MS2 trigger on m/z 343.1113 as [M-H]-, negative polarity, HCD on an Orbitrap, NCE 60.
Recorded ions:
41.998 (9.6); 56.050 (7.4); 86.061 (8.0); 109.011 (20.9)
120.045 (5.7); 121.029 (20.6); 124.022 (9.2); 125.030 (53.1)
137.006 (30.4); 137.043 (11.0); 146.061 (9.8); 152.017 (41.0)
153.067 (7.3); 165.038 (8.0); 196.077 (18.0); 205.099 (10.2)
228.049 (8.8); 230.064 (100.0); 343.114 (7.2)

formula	C18H20N2O3S
smiles	O=C(c1c(NC(=O)c2ccccc2)sc(C)c1C)N1CCOCC1
